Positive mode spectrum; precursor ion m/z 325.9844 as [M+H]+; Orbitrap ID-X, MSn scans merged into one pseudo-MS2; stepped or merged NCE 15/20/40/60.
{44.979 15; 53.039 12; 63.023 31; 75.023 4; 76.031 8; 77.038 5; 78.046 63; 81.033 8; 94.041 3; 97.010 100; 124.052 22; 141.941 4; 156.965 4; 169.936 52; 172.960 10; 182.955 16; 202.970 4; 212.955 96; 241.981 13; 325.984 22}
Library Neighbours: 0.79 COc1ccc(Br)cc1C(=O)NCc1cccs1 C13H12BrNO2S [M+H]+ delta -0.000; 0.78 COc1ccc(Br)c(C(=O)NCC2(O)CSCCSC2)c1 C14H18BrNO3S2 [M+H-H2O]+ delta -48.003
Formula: C13H12BrNO2S
Groups: amide; methoxy; benzene ring; thiophene; aryl bromide
Smiles: COc1ccc(Br)c(C(=O)NCc2ccsc2)c1
